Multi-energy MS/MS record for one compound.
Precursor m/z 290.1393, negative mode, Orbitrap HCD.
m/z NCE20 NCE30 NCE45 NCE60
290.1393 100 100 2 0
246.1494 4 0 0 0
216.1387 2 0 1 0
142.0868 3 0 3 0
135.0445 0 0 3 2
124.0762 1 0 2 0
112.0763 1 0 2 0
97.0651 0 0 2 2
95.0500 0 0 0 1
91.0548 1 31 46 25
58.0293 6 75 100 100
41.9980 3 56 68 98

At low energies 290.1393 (C16H20NO4-) dominates the spectrum; 58.0293 (C2H4NO-) does so at high energies.
Adduct: [M-H]-
Fragments: 91.0548 C7H7-; 58.0293 C2H4NO-; 41.9980 CNO-
Formula: C16H21NO4
Smiles: O=C(CC1CCCCO1)NCCc1cccc(C(=O)O)c1
